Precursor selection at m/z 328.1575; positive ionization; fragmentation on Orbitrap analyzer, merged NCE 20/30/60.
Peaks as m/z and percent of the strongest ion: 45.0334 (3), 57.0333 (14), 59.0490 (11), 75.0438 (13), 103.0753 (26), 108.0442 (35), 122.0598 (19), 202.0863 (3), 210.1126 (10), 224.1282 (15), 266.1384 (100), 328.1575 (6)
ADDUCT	[M]+
FORMULA	C16H26NO4S+
SMILES	CCOCC(O)COc1ccc(NC(=O)CC[S+](C)C)cc1
NAME	Suplatast
